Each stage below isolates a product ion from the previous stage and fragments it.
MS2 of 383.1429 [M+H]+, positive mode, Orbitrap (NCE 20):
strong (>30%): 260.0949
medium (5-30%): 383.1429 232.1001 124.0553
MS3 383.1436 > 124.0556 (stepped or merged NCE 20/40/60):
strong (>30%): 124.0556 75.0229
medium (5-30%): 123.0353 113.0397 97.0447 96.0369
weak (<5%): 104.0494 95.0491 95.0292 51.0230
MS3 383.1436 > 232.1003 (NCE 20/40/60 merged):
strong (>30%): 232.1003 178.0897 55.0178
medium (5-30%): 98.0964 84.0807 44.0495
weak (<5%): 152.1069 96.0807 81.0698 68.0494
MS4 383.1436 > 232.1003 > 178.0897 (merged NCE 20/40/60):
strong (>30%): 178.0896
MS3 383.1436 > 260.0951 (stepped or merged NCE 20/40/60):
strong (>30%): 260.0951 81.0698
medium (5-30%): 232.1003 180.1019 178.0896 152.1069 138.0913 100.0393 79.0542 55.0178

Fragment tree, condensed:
C18H24FN2O4S+ -(C11H17NO4S)-> C7H7FN+
C18H24FN2O4S+ -(C8H6FNO)-> C10H18NO3S+ -(C3H2O)-> C7H16NO2S+
C18H24FN2O4S+ -(C7H6FN)-> C11H18NO4S+
- So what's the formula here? C18H23FN2O4S
- Putative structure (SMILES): CS(=O)(=O)CC1CCCN(C(=O)C2CC(=O)N(c3cccc(F)c3)C2)C1
